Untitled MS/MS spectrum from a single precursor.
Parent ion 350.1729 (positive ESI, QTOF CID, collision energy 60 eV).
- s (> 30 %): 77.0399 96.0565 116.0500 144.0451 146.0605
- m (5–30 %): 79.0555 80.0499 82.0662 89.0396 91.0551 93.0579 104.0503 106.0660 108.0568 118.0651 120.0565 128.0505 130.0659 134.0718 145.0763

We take [M+H]+, so the intact neutral weighs 350.1729 - 1.0073 = 349.1656 Da.
Formula: C18H19N7O, +1.5 ppm, RDBE 13 (one of 50 candidates at 10 ppm).
With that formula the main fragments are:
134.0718 C7H8N3+, loss of C11H12N4O
96.0565 C4H6N3+, loss of C14H14N4O
93.0579 C6H7N+, loss of C12H13N6O
82.0662 C5H8N+, loss of C13H12N6O
80.0499 C5H6N+, loss of C13H14N6O
79.0555 C6H7+, loss of C12H13N7O
77.0399 C6H5+, loss of C12H15N7O; phenyl
These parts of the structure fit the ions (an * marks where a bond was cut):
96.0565 *Nc1cccnn1
82.0662 *C1CCN(*)CC1
80.0499 *C1CCN(*)CC1
79.0555 *c1ccccc1
Spectrum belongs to N-[1-(1-phenyl-1H-1,2,3-triazole-4-carbonyl)piperidin-4-yl]pyridazin-3-amine (C18H19N7O); structure given as O=C(c1cn(-c2ccccc2)nn1)N1CCC(Nc2cccnn2)CC1.
